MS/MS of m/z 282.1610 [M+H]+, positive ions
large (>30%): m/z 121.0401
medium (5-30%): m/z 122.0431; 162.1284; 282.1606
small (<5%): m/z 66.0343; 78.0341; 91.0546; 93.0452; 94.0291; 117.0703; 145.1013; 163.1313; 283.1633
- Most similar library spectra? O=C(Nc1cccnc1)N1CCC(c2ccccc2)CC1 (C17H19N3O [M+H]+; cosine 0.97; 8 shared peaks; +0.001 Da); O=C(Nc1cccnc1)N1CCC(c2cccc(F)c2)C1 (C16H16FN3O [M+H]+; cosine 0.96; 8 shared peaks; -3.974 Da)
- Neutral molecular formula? C17H19N3O
- Notable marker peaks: 91.0546 = benzyl/tropylium
- Name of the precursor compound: 3-benzyl-N-(pyridin-3-yl)pyrrolidine-1-carboxamide
- Best-matching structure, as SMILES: O=C(Nc1cccnc1)N1CCC(Cc2ccccc2)C1
- MS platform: Bruker timsTOF Pro 2
- Energy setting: 20/40/60 eV combined
- Collision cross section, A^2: 173.9
